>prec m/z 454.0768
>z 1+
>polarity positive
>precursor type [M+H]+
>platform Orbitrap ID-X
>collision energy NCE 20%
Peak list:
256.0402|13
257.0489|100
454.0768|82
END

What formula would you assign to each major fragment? 256.0402 C12H9F3NS+. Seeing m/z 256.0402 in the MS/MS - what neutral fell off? C9H10O3S. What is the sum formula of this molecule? C21H18F3NO3S2. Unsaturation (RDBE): 12. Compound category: Benzene and substituted derivatives / Phenoxyacetic acid derivatives. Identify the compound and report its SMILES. Cc1cc(SCc2sc(-c3ccc(C(F)(F)F)cc3)nc2C)ccc1OCC(=O)O.
